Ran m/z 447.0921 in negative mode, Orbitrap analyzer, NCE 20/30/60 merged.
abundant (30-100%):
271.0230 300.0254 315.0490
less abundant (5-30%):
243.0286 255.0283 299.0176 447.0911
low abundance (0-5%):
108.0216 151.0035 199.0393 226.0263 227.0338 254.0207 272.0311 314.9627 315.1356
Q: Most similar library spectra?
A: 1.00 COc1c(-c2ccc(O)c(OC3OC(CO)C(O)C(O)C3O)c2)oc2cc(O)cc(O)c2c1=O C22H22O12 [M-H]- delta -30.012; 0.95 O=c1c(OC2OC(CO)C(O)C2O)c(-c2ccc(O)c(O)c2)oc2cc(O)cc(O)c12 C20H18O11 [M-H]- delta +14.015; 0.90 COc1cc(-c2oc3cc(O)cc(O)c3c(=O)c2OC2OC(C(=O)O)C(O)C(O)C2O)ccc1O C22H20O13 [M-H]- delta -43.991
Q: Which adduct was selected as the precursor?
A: [M-H]-
Q: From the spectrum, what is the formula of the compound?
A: C21H20O11
Q: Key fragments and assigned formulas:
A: 315.0490 C16H11O7-; 300.0254 C15H8O7-; 299.0176 C15H7O7-; 271.0230 C14H7O6-; 255.0283 C14H7O5-
Q: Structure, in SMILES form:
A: COc1c(-c2ccc(O)c(OC3OCC(O)C(O)C3O)c2)oc2cc(O)cc(O)c2c1=O
Q: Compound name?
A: Quercetin 3-methyl ether 3'-xyloside
Q: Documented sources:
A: Nymphaea alba, Dacrycarpus dacrydioides
